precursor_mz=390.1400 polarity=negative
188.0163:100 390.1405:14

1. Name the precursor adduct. [M-H]-
2. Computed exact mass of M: 391.1467
3. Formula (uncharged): C21H21N5OS
4. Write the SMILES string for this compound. O=C(C(Sc1nnc2[nH]c3ccccc3n12)c1ccccc1)N1CCCCC1
5. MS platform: Bruker timsTOF Pro 2
6. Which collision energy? 20/40/60 eV combined
7. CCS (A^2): 195.3
